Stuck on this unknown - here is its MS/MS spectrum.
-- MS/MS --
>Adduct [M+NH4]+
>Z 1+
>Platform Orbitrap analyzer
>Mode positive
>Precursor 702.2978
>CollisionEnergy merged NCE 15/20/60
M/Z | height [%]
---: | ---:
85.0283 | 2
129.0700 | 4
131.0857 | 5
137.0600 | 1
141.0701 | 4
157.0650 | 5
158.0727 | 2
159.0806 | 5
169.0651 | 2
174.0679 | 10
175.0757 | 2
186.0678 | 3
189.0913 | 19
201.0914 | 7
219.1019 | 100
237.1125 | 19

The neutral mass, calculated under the [M+NH4]+ assumption, is 702.2978 - 18.0338 = 684.2640 Da.
Even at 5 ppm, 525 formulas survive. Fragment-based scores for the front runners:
C35H42F5O6P +0.1 ppm, 100%
C43H41O6P -0.1 ppm, 100%
C23H38F2N10O12 +0.1 ppm, 100%
C33H48O11S2 +0.2 ppm, 100%
C32H44O16 +1.5 ppm, 100%
Rather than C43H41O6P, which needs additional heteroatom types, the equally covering C32H44O16 is selected (+1.5 ppm, RDBE 11).
Peak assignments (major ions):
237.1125 C13H17O4+, loss of C19H31NO12
219.1019 C13H15O3+, loss of C19H33NO13
201.0914 C13H13O2+, loss of C19H35NO14
189.0913 C12H13O2+, loss of C20H35NO14
174.0679 C11H10O2+, loss of C21H38NO14
159.0806 C11H11O+, loss of C21H37NO15
157.0650 C11H9O+, loss of C21H39NO15
131.0857 C10H11+, loss of C22H37NO16
129.0700 C10H9+, loss of C22H39NO16
Any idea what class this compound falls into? Lignan glycosides
What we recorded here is Clemastanin B, with formula C32H44O16 and SMILES COc1cc(CC2COC(c3ccc(OC4OC(CO)C(O)C(O)C4O)c(OC)c3)C2CO)ccc1OC1OC(CO)C(O)C(O)C1O.
